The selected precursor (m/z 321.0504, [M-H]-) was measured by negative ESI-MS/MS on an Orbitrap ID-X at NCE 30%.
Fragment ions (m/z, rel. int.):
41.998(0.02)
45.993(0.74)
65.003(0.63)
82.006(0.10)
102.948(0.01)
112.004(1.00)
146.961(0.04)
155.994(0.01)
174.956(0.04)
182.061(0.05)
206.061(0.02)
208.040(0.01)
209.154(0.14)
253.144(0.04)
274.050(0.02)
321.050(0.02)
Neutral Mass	322.0590
Formula	C17H10N2O5
Rdbe	14
Groups	amide, nitro, benzene ring, furan
Smiles	C(=O)(Nc1ccc2c(c1)oc1ccccc12)c1ccc([N+](=O)[O-])o1
